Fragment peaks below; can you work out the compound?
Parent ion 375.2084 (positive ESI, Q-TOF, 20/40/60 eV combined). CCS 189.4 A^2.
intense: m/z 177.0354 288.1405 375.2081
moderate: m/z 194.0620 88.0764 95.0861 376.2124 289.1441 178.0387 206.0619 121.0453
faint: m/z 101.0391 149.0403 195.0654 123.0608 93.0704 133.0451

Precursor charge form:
[M+H]+
Neutral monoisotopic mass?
374.2006
Molecular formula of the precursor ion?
C21H28FN2O3+
Peak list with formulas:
288.1405 C17H19FNO2+; 194.0620 C10H9FNO2+; 177.0354 C10H6FO2+; 95.0861 C7H11+; 88.0764 C4H10NO+
Label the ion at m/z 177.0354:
C10H6FO2+
Losses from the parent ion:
C4H9NO (morpholine) to 288.1405
Deduce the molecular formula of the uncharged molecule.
C21H27FN2O3
DBE:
9
What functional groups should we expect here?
amide; tertiary amine; benzene ring; morpholine; furan; aryl fluoride
In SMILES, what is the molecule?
C1CCC(CNC(=O)c2oc3c(F)cccc3c2C)(N2CCOCC2)CC1
